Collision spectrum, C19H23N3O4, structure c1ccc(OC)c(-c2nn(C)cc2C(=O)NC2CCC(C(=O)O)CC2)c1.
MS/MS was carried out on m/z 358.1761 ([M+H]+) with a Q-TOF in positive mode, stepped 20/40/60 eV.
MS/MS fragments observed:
strong (>30%): 215.082 [C12H11N2O2+] 200.059 [C11H8N2O2+]
medium (5-30%): 358.176 [C19H24N3O4+] 189.103 [C11H13N2O+] 187.087 [C11H11N2O+] 174.079 [C10H10N2O+]
weak (<5%): 172.064 [C10H8N2O+] 81.070 [C6H9+] 146.060 159.091 [C10H11N2+] 160.076
CCS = 188.8
